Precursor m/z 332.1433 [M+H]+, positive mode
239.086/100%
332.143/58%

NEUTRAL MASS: 331.1354
CANDIDATE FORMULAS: C12H24F3N3S2 (-1.1 ppm), C11H20F3N3O5 (+1.6 ppm), C17H21N3O2S (+1.7 ppm), C14H25ClF3NS (+3.6 ppm), C10H22FN3O8 (-9.3 ppm); 53 CHNOPSFCl formulas within 10 ppm
FORMULA: C17H21N3O2S
SMILES: CS(=O)(=O)N1CCN(CCc2ccccn2)Cc2ccccc21
INSTRUMENT: Bruker timsTOF Pro 2
COLLISION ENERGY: 20 eV
CCS: 171.0
